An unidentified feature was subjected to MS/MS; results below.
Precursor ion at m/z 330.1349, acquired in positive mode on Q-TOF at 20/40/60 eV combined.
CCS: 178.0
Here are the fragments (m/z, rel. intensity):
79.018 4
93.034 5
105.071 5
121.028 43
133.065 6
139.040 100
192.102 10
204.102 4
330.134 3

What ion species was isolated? [M+H]+
Which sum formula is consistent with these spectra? C18H19NO5
Best-matching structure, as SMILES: Cc1oc(CN(C)C(=O)C2COc3ccccc3C2)cc1C(=O)O
